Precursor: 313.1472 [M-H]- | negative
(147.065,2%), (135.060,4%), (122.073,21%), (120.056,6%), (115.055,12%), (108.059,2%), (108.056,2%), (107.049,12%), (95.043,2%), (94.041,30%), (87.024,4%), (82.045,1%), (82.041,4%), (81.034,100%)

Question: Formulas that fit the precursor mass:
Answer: C17H19FN4O (+0.6 ppm), C13H24F2O6 (+1.2 ppm), C14H25F3O2S (+5.5 ppm); 33 CHNOPSFCl formulas within 10 ppm
Question: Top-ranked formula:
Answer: C17H19FN4O
Question: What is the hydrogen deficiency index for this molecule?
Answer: 10
Question: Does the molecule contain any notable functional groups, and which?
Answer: amide; benzene ring; aryl fluoride
Question: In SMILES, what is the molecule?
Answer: O=C(NCc1ccc(C2CC2)cc1F)C1CCc2nncn2C1
Question: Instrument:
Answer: Bruker timsTOF Pro 2
Question: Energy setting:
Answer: 60 eV
Question: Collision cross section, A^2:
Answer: 183.8
